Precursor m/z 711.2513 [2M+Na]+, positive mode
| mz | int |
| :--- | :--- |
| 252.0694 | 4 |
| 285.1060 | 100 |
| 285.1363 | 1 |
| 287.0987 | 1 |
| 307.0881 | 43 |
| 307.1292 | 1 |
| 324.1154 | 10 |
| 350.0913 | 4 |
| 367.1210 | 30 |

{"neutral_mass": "344.1307", "formula": "C17H20N4O2S", "fragments": "307.0881 C16H16N2NaOS+", "smiles": "C(C)(Sc1nc2c(n1-c1ccccc1)CCCC2)C(=O)NC(N)=O", "instrument": "Bruker timsTOF Pro 2", "collision_energy": "40 eV", "ccs": "280.4"}
